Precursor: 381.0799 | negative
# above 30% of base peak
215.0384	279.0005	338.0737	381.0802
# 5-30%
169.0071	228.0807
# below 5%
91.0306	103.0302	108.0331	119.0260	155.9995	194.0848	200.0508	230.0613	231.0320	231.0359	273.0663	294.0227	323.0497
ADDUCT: [M-H]-
FORMULA: C16H19ClN4O3S
FRAGMENTS: 169.0071 C6H5N2O2S-
SMILES: CN(Cc1cccc(Cl)c1)C(=O)Nc1ccc(S(=O)(=O)N(C)C)cn1
INSTRUMENT: Bruker timsTOF Pro 2
COLLISION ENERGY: 20/40/60 eV combined
CCS: 195.3
